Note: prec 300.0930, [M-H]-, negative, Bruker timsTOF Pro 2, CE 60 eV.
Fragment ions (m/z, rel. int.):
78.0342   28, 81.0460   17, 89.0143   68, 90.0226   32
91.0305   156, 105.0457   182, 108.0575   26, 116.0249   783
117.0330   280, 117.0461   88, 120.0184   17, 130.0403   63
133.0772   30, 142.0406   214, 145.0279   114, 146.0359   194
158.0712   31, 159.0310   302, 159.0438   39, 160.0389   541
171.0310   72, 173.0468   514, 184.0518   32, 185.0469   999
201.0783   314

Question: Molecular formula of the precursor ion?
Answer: C14H14N5OS-
Question: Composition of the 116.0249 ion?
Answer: C6H2N3-
Question: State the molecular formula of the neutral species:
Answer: C14H15N5OS
Question: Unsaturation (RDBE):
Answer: 10
Question: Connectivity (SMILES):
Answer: c1(C2CC2)nnc(NC(=O)c2ccc(NC3CC3)nc2)s1
